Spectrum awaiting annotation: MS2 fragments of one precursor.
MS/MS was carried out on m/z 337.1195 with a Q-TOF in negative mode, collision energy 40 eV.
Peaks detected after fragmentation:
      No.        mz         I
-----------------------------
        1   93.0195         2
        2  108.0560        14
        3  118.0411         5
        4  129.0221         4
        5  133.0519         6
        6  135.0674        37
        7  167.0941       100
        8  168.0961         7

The [M-H]- assignment implies a neutral mass of 337.1195 + 1.0073 = 338.1268 Da.
Taking C14H19ClN6O2 from the 73 candidates at 10 ppm (+2.9 ppm error, RDBE 8).
Taking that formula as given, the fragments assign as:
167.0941 C7H11N4O-, loss of C7H7ClN2O
135.0674 C6H7N4-, loss of C8H11ClN2O2
133.0519 C6H5N4-, loss of C8H13ClN2O2
129.0221 C5H6ClN2-, loss of C9H12N4O2
118.0411 C6H4N3-, loss of C8H14ClN3O2
108.0560 C5H6N3-, loss of C9H12ClN3O2
Parts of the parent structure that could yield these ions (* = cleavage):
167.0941 *N1CC(OC)CC1c1ncn[nH]1
135.0674 *C1CC(c2ncn[nH]2)N(*)C1
133.0519 *C1CC(c2ncn[nH]2)N(*)C1
129.0221 *n1nc(C)c(Cl)c1C
Identified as COC1CC(c2ncn[nH]2)N(C(=O)Cn2nc(C)c(Cl)c2C)C1 (molecular formula C14H19ClN6O2).
